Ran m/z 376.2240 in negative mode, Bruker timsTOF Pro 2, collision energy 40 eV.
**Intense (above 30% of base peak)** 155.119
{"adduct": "[M+HCOO]-", "candidate_formulas": "C19H29N3O2 (-0.5 ppm), C17H34NO3P (-5.5 ppm), C18H34ClNO2 (-6.1 ppm); 11 CHNOPSFCl formulas within 10 ppm", "formula": "C19H29N3O2", "fragments": "155.119 C8H15N2O-", "smiles": "CNC(=O)C1CCC(NC(=O)NC(c2ccccc2)C(C)C)CC1"}
